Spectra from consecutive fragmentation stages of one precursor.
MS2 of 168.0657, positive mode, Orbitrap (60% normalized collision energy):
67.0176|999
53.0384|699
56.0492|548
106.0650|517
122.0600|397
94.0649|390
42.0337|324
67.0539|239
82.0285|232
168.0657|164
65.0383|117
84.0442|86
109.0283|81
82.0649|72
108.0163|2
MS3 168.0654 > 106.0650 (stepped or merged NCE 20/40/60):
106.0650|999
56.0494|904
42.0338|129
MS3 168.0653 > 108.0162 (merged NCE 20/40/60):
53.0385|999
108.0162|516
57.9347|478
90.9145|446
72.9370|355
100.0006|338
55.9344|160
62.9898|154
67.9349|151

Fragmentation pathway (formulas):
C8H10NO3+ -(CH2O3)-> C7H8N+
- Fragmented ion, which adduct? [M+H]+
- From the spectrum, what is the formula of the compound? C8H9NO3
- Any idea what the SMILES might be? Cc1cc(=O)c(C(=O)O)cn1C
